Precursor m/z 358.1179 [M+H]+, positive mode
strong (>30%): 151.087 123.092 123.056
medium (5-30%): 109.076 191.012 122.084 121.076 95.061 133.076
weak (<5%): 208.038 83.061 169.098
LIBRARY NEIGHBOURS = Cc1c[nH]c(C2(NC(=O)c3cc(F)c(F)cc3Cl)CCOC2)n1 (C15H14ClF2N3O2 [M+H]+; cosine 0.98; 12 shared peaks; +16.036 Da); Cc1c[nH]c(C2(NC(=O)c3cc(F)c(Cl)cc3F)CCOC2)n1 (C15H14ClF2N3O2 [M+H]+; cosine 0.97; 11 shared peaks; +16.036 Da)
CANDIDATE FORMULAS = C19H17F2N3S (-1.4 ppm), C16H15F4N3O2 (+1.6 ppm), C9H18F2N7O4P (-5.5 ppm), C12H21ClF5NO3 (-6.7 ppm); 94 CHNOPSFCl formulas within 10 ppm
FORMULA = C16H15F4N3O2
GROUPS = amide; benzene ring; imidazole; trifluoromethyl; aryl fluoride
SMILES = Cc1c[nH]c(C2(NC(=O)c3cc(C(F)(F)F)ccc3F)CCOC2)n1
INSTRUMENT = Bruker timsTOF Pro 2
COLLISION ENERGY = 40 eV
CCS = 180.2
